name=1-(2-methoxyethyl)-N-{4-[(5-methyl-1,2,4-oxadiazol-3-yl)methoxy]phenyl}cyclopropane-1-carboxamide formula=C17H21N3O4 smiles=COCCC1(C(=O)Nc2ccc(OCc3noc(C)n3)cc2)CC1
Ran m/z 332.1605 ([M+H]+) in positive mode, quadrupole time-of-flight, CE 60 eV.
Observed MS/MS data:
160.077 [1.00] = C10H10NO+, 85.065 [0.98] = C5H9O+, 108.045 [0.73] = C6H6NO+, 146.098 [0.55] = C10H12N+, 146.061 [0.47] = C9H8NO+, 147.068 [0.47] = C9H9NO+, 95.050 [0.46] = C6H7O+, 136.076 [0.45], 121.053 [0.44] = C7H7NO+, 97.040 [0.42] = C4H5N2O+, 118.066 [0.40], 188.071 [0.36] = C11H10NO2+
